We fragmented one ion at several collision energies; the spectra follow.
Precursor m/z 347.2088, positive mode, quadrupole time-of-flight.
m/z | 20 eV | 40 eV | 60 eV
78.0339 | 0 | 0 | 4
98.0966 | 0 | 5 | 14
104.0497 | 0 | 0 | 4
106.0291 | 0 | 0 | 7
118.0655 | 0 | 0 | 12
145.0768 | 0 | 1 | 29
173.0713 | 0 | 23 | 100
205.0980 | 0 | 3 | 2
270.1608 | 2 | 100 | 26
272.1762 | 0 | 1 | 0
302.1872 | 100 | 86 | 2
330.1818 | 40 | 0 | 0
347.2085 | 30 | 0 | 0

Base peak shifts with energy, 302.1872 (C17H24N3O2+) first, then 173.0713 (C10H9N2O+) at the top of the ramp.
Q: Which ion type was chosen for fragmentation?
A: [M+H]+
Q: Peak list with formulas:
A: 330.1818 C18H24N3O3+, 302.1872 C17H24N3O2+, 270.1608 C16H20N3O+, 173.0713 C10H9N2O+, 145.0768 C9H9N2+, 98.0966 C6H12N+
Q: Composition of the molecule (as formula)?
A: C18H26N4O3
Q: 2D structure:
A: N1(c2ccc(C(=O)N3CCC(C)CC3)cn2)CC(OC)CC1C(N)=O
